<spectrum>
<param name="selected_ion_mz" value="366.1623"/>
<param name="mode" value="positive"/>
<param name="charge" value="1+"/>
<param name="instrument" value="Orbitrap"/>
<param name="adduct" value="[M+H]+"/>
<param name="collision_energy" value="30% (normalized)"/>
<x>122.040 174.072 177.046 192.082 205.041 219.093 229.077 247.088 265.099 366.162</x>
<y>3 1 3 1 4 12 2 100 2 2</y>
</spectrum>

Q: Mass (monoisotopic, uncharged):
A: 365.1540
Q: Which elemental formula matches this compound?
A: C21H20FN3O2
Q: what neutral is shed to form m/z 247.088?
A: C8H9N
Q: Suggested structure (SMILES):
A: c12ccccc1CCN2C(=O)c1nn(-c2ccc(F)cc2)cc1OCCC
